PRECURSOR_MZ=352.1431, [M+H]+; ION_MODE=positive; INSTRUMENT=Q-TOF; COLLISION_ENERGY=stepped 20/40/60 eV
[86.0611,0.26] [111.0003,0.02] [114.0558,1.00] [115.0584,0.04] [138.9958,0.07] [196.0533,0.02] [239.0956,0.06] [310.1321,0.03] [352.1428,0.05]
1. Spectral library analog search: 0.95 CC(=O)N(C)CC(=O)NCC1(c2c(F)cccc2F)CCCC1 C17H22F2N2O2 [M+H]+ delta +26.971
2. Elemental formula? C17H22ClN3O3
3. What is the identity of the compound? N-{2-[4-(4-chlorobenzoyl)-1,4-diazepan-1-yl]-2-oxoethyl}-N-methylacetamide
4. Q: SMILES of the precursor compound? CN(CC(=O)N1CCCN(C(=O)c2ccc(Cl)cc2)CC1)C(C)=O
